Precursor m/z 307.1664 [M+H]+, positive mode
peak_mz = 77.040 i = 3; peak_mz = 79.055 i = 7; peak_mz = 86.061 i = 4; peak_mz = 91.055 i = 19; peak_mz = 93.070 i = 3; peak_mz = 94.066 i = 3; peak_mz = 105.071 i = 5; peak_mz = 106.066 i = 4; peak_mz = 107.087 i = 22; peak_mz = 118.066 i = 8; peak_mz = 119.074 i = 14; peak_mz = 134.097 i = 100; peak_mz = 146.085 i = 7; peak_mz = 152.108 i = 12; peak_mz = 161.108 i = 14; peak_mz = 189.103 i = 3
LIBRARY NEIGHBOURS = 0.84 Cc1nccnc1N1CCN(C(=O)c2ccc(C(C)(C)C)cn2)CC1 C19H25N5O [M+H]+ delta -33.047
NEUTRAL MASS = 306.1580
FORMULA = C16H22N2O4
FRAGMENTS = 189.103 C11H13N2O+, 161.108 C10H13N2+, 146.085 C9H10N2+, 134.097 C9H12N+, 119.074 C8H9N+, 118.066 C8H8N+, 105.071 C8H9+, 86.061 C4H8NO+
SMILES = CC(C)(C)c1ccc(C(=O)N2CCOCC2CC(=O)O)nc1
INSTRUMENT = Bruker timsTOF Pro 2
COLLISION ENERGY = 60 eV
CCS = 174.1
